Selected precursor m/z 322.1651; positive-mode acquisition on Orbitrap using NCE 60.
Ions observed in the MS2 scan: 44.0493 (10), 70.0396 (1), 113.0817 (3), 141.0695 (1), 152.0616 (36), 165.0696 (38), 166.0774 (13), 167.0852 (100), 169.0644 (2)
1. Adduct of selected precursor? [M+H]+
2. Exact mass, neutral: 321.1590
3. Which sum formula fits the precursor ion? C18H20N5O+
4. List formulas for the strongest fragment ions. 167.0852 C13H11+; 166.0774 C13H10+; 165.0696 C13H9+; 44.0493 C2H6N+
5. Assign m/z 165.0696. C13H9+
6. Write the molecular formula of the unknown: C18H19N5O
7. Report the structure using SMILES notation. O=C(NCCn1nccn1)NC(c1ccccc1)c1ccccc1
